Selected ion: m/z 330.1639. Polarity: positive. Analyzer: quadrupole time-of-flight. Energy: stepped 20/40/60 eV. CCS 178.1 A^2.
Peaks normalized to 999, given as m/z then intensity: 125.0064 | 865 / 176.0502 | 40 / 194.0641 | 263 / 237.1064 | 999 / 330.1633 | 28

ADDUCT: [M+H]+
FORMULA: C18H23N3OS
SMILES: Cc1ccc(C(=O)NC2CCN(CCc3ccncc3)CC2)s1
NAME: 5-methyl-N-{1-[2-(pyridin-4-yl)ethyl]piperidin-4-yl}thiophene-2-carboxamide
